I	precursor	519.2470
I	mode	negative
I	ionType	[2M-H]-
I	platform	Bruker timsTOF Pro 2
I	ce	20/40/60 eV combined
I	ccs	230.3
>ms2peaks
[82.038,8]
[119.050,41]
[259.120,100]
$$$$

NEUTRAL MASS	260.1273
FORMULA	C13H16N4O2
FRAGMENTS	259.120 C13H15N4O2-; 119.050 C8H7O-
SMILES	CC(c1cccc(O)c1)N(C)C(=O)c1cnnn1C
